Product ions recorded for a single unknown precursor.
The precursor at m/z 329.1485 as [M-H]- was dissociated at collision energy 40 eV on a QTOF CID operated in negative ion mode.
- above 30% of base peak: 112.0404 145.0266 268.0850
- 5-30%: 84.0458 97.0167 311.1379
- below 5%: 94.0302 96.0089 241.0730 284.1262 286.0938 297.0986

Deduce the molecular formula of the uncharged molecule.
C16H21F3N2O2
Resolved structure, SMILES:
CC(CC(N)=O)C(=O)NC(c1cccc(C(F)(F)F)c1)C(C)C
Substance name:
2-methyl-N-{2-methyl-1-[3-(trifluoromethyl)phenyl]propyl}butanediamide
